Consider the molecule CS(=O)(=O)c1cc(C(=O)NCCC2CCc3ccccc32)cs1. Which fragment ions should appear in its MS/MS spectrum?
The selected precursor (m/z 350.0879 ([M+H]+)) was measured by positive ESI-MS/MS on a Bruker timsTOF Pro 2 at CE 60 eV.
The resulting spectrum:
strong (>30%): 91.055 [C7H7+] 109.983 [C5H2OS+] 115.055 [C9H7+] 117.071 [C9H9+] 188.969 [C6H5O3S2+]
medium (5-30%): 81.988 [C4H2S+] 105.070 [C8H9+] 128.062 [C10H8+] 129.070 [C10H9+] 130.078 [C10H10+]
weak (<5%): 97.982 149.016
